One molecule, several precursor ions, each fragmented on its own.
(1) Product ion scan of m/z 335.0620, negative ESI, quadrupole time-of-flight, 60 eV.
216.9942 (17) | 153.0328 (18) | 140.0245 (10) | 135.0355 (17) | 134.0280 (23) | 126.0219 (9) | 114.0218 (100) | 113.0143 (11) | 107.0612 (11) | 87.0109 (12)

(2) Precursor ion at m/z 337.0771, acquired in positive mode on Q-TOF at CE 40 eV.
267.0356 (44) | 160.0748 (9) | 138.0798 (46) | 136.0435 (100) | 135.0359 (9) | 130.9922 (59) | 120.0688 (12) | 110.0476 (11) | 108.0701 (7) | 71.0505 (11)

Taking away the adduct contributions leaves 336.0693 from 335.0620 as [M-H]-; 336.0698 from 337.0771 as [M+H]+.
Chemical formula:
C14H13FN4O3S
Fragment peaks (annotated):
from the [M+H]+ precursor, 267.0356 C10H8FN4O2S+; 135.0359 C7H4FN2+; 110.0476 C5H6N2O+; 71.0505 C4H7O+
Proposed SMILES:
N#Cc1ccc(F)c(NS(=O)(=O)c2cnn(C3CCOC3)c2)c1
